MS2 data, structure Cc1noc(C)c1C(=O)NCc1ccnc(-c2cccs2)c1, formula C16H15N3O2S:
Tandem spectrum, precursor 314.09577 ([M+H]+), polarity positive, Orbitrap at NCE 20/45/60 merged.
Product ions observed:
{82.02859 (0.10) C4H4NO+, 162.03711 (0.11) C9H8NS+, 175.04504 (0.28) C10H9NS+, 189.04803 (0.22) C10H9N2S+, 190.05584 (0.26) C10H10N2S+, 217.04304 (0.17) C11H9N2OS+, 314.09586 (1.00) C16H16N3O2S+}
